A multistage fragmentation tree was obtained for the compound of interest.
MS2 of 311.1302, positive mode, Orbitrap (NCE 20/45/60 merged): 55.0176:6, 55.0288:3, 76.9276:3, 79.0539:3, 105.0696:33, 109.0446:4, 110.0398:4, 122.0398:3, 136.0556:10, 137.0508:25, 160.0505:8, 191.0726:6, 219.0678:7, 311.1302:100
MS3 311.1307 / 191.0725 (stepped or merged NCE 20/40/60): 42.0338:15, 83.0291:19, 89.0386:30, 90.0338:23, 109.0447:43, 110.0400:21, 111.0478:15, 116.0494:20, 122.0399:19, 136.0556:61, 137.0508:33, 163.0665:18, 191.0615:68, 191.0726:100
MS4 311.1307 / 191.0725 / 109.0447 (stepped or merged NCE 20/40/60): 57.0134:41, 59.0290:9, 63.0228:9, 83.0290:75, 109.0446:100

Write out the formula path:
C17H16FN4O+, minus C8H8O gives C9H8FN4+
1. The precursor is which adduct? [M+H]+
2. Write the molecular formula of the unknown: C17H15FN4O
3. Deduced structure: Cc1ccc(Cc2n[nH]c(Nc3ccccc3F)nc2=O)cc1
